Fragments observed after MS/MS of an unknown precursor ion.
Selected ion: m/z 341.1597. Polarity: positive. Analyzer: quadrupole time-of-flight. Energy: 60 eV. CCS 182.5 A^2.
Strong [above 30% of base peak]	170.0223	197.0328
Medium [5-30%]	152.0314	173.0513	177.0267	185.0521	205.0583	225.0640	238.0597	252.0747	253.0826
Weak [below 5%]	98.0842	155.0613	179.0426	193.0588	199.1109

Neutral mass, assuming [M+H]+: 341.1597 - 1.0073 = 340.1524 Da.
49 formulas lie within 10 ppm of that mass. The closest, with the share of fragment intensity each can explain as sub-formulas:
C11H17FN10O2 +1.3 ppm, 100%
C10H24N6O5S -1.4 ppm, 97%
C16H19F3N4O +3.9 ppm, 100%
C14H16N10O +4.6 ppm, 96%
C14H24N6S2 +6.0 ppm, 95%
Product-ion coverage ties C16H19F3N4O with C11H17FN10O2; formula assigned as C16H19F3N4O (+3.9 ppm, RDBE 8).
Reading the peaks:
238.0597 C11H7F3N3+, loss of C5H13NO
225.0640 C11H8F3N2+, loss of C5H12N2O
197.0328 C9H4F3N2+, loss of C7H16N2O
173.0513 C10H6FN2+, loss of C6H14F2N2O
170.0223 C8H3F3N+, loss of C8H17N3O
Record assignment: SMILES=CCNC(=O)CN1CCN(c2ccc(C#N)cc2C(F)(F)F)CC1; formula=C16H19F3N4O
